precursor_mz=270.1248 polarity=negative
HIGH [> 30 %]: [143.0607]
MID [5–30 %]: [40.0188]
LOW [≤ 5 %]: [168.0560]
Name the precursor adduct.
[M-H]-
Which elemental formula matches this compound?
C15H17N3O2
Fragmentation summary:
40.0188 C2H2N-
Predicted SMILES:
CC1(CNC(=O)c2cnc(-c3ccccc3)[nH]2)COC1
Instrument:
Orbitrap ID-X
Collision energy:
NCE 60%
